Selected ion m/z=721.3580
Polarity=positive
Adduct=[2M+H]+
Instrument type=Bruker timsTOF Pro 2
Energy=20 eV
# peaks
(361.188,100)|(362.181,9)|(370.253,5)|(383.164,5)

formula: C19H22F2N4O
